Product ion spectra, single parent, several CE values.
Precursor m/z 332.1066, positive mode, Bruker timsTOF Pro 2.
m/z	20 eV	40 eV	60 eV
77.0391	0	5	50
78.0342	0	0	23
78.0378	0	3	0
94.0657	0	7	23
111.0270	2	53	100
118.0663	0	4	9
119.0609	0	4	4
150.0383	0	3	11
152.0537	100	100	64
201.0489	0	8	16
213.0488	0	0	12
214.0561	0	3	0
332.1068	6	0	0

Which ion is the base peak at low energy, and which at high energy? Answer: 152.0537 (C8H10NS+) and 111.0270 (C6H7S+), respectively.
- In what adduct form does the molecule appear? [M+H]+
- Empirical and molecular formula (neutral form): C16H17N3O3S
- Assigned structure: Cc1nc2c(s1)C(N(C)C(=O)c1cccc(C(=O)O)n1)CCC2
